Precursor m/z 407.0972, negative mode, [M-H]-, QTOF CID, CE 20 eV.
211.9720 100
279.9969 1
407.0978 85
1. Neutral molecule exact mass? 408.1049
2. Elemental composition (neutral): C19H25BrN2O3
3. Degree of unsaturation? 8
4. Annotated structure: CC(CC(=O)N1CCOc2c(Br)cccc21)NC(=O)C1CCCCC1
5. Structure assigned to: N-[4-(8-bromo-3,4-dihydro-2H-1,4-benzoxazin-4-yl)-4-oxobutan-2-yl]cyclohexanecarboxamide
